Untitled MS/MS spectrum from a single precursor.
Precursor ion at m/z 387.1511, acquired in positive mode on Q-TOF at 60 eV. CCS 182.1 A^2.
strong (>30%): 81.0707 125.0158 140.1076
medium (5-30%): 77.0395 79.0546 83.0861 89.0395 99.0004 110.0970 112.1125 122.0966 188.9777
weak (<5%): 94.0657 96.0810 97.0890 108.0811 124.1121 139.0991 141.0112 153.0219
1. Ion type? [M+H]+
2. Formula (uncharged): C18H27ClN2O3S
3. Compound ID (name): {[9-(2-chloro-6-methylbenzenesulfonyl)-6-oxa-9-azaspiro[4.5]decan-8-yl]methyl}dimethylamine
4. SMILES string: Cc1cccc(Cl)c1S(=O)(=O)N1CC2(CCCC2)OCC1CN(C)C
